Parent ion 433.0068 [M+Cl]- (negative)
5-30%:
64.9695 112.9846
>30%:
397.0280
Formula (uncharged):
C17H13F3N2O2S2
Fragment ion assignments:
397.0280 C17H12F3N2O2S2-
What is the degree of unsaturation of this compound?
11
SMILES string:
O=S(=O)(NCc1ccnc(-c2ccsc2)c1)c1ccccc1C(F)(F)F
MS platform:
Orbitrap ID-X
Which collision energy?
20% (normalized)
